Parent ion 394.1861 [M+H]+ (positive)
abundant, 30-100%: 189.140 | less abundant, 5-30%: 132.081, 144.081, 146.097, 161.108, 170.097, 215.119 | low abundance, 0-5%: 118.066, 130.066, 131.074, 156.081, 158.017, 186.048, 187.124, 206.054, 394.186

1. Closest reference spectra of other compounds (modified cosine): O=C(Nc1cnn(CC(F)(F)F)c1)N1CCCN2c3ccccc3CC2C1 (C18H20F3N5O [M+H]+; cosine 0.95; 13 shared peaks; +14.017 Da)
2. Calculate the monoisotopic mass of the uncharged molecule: 393.1776
3. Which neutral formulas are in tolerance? C17H28FNO8 (-2.7 ppm), C19H22F3N5O (+3.0 ppm), C18H33Cl2N3S (+4.1 ppm), C12H28FN3O10 (+7.5 ppm), C18H30Cl2FN3O (+9.7 ppm); 82 CHNOPSFCl formulas within 10 ppm
4. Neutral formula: C19H22F3N5O
5. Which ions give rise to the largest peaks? 215.119 C13H15N2O+, 158.017 C5H2F2N3O+, 132.081 C9H10N+
6. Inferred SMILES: FC(F)(F)c1c(NC(=O)N2CCCN3c4ccccc4CC3C2)cnn1CC
7. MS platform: Bruker timsTOF Pro 2
8. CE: 20/40/60 eV combined
9. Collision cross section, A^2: 187.7
